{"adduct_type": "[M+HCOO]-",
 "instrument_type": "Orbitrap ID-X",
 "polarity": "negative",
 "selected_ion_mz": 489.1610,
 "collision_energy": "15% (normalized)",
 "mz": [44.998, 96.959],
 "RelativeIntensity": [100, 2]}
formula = C20H19F3N8O
smiles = Cn1nc(C(=O)N2CCCN(c3ccc4nnc(C(F)(F)F)n4n3)CC2)c2ccccc21
